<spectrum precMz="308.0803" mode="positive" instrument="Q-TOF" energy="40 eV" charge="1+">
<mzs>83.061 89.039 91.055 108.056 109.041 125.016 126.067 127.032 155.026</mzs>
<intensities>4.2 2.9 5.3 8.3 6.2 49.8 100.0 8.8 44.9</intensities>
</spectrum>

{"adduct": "[M+H]+", "formula": "C14H14ClN3O3", "smiles": "COc1cccc(Cl)c1CC(=O)Nc1cc(C)[nH]c(=O)n1", "name": "2-(2-chloro-6-methoxyphenyl)-N-(6-methyl-2-oxo-1,2-dihydropyrimidin-4-yl)acetamide"}
